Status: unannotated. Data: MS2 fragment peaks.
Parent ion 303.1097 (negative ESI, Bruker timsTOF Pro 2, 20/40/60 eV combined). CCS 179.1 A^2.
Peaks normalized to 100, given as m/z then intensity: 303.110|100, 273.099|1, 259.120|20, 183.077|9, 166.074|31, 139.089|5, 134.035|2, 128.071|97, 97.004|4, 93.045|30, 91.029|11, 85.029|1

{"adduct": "[M-H]-", "formula": "C14H16N4O4", "smiles": "CC1(C(=O)O)CCN(C(=O)Cn2nc3ccccn3c2=O)C1", "name": "3-methyl-1-(2-{3-oxo-2H,3H-[1,2,4]triazolo[4,3-a]pyridin-2-yl}acetyl)pyrrolidine-3-carboxylic acid"}
